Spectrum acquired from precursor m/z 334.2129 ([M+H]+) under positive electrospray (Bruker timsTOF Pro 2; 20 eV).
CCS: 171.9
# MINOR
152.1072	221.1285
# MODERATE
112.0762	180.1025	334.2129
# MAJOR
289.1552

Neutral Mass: 333.2052
Formula: C18H27N3O3
Groups: amide; tertiary amine; piperidine; furan
Smiles: CN(C)C(CNC(=O)C1CCN(C(=O)C2CC2)CC1)c1ccco1
